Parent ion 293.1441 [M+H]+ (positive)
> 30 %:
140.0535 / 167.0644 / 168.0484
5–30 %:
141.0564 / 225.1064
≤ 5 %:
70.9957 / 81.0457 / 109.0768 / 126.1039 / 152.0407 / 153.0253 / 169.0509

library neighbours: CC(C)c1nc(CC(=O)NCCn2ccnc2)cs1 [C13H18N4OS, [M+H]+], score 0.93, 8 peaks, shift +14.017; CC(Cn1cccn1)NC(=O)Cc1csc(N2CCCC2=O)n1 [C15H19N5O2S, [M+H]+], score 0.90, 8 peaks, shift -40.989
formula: C14H20N4OS
smiles: C(C)(Cn1cccn1)NC(=O)Cc1csc(C(C)C)n1
name: 2-[2-(propan-2-yl)-1,3-thiazol-4-yl]-N-[1-(1H-pyrazol-1-yl)propan-2-yl]acetamide
instrument: Bruker timsTOF Pro 2
collision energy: 40 eV
ccs: 167.9
